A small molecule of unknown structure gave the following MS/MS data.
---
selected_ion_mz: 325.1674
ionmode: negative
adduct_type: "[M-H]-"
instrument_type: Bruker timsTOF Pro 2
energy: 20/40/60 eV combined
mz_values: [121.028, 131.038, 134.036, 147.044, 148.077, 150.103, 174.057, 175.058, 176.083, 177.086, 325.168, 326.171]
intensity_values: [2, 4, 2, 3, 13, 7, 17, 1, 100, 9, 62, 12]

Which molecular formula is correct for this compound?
C18H22N4O2
Structure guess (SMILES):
CC(=O)Nc1ccc(CC(=O)Nc2cc(C3CCCC3)[nH]n2)cc1
What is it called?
N-(5-cyclopentyl-1H-pyrazol-3-yl)-2-(4-acetamidophenyl)acetamide
